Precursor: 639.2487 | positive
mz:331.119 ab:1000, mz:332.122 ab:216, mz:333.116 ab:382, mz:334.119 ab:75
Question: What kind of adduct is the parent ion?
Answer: [2M+Na]+
Question: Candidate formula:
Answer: C16H21ClN2O2
Question: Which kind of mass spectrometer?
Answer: Bruker timsTOF Pro 2
Question: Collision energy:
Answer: stepped 20/40/60 eV
Question: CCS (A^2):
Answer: 247.5
